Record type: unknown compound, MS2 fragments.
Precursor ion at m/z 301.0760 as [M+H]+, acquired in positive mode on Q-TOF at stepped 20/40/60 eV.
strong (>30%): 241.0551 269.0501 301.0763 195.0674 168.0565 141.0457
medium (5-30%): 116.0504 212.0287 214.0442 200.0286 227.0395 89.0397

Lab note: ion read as [M+H]+, so M = 301.0760 - 1.0073 = 300.0687 Da.
With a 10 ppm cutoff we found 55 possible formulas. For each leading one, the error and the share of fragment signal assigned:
C9H15F2N2O5P +0.2 ppm, 79%
C8H11F3N4O5 +1.9 ppm, 73%
C14H12N4O2S +2.1 ppm, 84%
C10H17FO7S +2.7 ppm, 67%
With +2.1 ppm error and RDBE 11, C14H12N4O2S fits the fragments better than the alternatives.
Product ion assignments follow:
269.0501 C13H9N4OS+, loss of methanol (CH4O)
241.0551 C12H9N4S+, loss of C2H4O2
227.0395 C11H7N4S+, loss of C3H6O2
212.0287 C11H6N3S+, loss of C3H7NO2
195.0674 C11H7N4+, loss of C3H6O2S
Substructures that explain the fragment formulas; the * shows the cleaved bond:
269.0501 *C(=O)CSc1ncnc2c1cnn2-c1ccccc1
241.0551 *CSc1ncnc2c1cnn2-c1ccccc1
227.0395 *Sc1ncnc2c1cnn2-c1ccccc1
195.0674 *c1ncnc2c1cnn2-c1ccccc1
Output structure S(CC(=O)OC)c1ncnc2c1cnn2-c1ccccc1, formula C14H12N4O2S.
